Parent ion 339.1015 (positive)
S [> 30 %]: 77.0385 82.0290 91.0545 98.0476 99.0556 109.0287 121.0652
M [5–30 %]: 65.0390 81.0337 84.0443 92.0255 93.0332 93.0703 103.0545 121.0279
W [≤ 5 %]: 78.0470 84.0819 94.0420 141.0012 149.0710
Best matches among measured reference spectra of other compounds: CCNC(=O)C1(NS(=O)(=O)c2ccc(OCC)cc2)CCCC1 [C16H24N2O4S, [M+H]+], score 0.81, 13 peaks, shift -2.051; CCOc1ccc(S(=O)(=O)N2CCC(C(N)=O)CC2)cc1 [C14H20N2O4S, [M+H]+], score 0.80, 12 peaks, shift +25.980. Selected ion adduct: [M+H]+. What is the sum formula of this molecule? C15H18N2O5S. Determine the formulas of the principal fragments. 91.0545 C7H7+, 82.0290 C4H4NO+, 77.0385 C6H5+. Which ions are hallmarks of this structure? 77.0385 = phenyl. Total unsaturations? 8. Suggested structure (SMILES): CCOc1ccc(S(=O)(=O)C(C)C(=O)Nc2cc(C)no2)cc1. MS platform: Bruker timsTOF Pro 2. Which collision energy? 60 eV. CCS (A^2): 183.3.
